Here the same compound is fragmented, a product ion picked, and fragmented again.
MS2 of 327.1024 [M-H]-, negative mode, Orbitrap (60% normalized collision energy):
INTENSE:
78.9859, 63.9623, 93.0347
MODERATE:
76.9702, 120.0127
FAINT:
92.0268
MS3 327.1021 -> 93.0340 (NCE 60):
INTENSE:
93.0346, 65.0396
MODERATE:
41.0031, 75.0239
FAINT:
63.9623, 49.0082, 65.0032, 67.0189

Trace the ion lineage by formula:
C14H19N2O5S- -(C8H14N2O4S)-> C6H5O-
Which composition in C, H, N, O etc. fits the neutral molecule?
C14H20N2O5S
Identify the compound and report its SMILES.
CS(=O)(=O)N1CCN(CCOc2cccc(C(=O)O)c2)CC1
